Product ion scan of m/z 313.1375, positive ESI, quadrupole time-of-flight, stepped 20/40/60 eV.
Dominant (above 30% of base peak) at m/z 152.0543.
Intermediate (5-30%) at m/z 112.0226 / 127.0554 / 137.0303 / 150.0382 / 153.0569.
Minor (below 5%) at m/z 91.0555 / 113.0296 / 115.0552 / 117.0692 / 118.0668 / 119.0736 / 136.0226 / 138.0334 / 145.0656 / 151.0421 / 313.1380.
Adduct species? [M+H]+
What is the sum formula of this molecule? C18H20N2OS
Q: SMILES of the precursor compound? N(C(=O)C1CC1c1ccccc1)C(c1ncc(C)s1)C1CC1
